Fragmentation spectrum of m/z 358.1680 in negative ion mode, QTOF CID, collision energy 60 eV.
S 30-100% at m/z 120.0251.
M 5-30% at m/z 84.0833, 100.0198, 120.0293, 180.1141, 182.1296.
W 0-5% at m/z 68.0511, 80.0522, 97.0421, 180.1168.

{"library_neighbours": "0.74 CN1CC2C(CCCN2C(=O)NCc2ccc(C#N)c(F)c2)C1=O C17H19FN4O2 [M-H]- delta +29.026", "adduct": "[M-H]-", "formula": "C18H22FN5O2", "rdbe": "10", "groups": "nitrile; urea; benzene ring; piperidine; aryl fluoride", "smiles": "CC(C)N1C(=O)NC2CN(C(=O)NCc3ccc(C#N)c(F)c3)CCC21"}
